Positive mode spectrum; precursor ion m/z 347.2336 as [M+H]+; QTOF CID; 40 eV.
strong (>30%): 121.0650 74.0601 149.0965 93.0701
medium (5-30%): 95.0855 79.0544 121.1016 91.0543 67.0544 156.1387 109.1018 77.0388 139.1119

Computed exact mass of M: 346.2256. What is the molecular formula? C20H30N2O3. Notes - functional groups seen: methoxy; urea; benzene ring. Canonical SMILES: COc1cccc(CC(C)NC(=O)NC2CCOC3(CCCC3)C2)c1.
